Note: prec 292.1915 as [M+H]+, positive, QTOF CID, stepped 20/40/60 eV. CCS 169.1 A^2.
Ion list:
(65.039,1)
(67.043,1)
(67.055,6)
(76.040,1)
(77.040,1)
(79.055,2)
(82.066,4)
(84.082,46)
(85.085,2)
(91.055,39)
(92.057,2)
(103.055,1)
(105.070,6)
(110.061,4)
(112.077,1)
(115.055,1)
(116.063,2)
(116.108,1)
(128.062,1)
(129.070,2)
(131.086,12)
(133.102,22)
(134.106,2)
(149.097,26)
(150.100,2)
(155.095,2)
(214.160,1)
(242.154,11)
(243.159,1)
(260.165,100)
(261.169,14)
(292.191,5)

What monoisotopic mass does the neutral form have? 291.1834. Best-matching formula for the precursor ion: C17H26NO3+. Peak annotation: 260.165 C16H22NO2+, 242.154 C16H20NO+, 149.097 C10H13O+, 133.102 C10H13+, 131.086 C10H11+, 91.055 C7H7+, 84.082 C5H10N+, 67.055 C5H7+. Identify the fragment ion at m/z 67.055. C5H7+. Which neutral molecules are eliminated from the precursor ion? CH4O (methanol) to 260.165. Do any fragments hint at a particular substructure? 91.055 = benzyl/tropylium. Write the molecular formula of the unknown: C17H25NO3. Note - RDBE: 6. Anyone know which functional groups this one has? amide, alcohol, methoxy, benzene ring. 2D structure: COC1(CNC(=O)C(C)(O)C(C)c2ccccc2)CCC1. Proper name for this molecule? 2-hydroxy-N-[(1-methoxycyclobutyl)methyl]-2-methyl-3-phenylbutanamide.
